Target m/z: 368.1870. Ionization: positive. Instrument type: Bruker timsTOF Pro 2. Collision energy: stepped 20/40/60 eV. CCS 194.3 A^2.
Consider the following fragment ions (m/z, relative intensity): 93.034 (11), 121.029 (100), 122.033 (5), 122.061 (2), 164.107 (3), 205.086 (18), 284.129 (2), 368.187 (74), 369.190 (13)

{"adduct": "[M+H]+", "formula": "C22H25NO4", "fragments": "205.086 C12H13O3+, 164.107 C10H14NO+, 121.029 C7H5O2+, 93.034 C6H5O+", "smiles": "O(c1ccc(C(=O)N2CCC(C)c3cccc(O)c32)cc1)C1CCOCC1"}
